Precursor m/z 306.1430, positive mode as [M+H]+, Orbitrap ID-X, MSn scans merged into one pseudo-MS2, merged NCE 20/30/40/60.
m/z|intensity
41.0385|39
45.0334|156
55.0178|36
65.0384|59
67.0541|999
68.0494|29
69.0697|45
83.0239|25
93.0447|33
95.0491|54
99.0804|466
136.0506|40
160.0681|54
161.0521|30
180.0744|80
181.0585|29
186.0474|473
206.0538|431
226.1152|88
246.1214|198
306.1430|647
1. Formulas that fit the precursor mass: C16H20FN3S (-1.6 ppm), C13H18F3N3O2 (+2.0 ppm), C11H23N5OS2 (+4.3 ppm); 13 CHNOPSFCl formulas within 5 ppm
2. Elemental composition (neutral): C13H18F3N3O2
3. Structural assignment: COCC1(C(=O)Nc2c(C)c(C(F)(F)F)nn2C)CCC1
